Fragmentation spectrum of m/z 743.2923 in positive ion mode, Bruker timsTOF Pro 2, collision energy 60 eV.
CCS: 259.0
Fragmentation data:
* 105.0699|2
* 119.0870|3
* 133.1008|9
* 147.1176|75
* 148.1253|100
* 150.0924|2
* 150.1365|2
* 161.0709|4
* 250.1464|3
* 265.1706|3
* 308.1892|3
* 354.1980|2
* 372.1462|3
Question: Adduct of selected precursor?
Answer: [2M+H]+
Question: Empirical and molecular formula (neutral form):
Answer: C18H21N5O2S
Question: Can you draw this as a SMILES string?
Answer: Cc1c(C)c(C)c(S(=O)(=O)Nc2cccc(-c3nnn[nH]3)c2)c(C)c1C
